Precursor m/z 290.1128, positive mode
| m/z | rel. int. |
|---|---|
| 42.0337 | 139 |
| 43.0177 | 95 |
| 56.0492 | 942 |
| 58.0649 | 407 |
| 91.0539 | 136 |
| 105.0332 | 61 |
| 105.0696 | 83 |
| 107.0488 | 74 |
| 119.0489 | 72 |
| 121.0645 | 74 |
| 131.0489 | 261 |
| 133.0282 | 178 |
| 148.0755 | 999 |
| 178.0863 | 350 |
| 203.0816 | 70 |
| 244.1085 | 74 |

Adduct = [M+H]+
Neutral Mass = 289.1063
Formula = C14H15N3O4
Diagnostic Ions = 91.0539 = benzyl/tropylium
Smiles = Cc1nc(CN2CCOc3ccccc3C2C(=O)O)no1
Instrument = Orbitrap ID-X
Collision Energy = NCE 60%
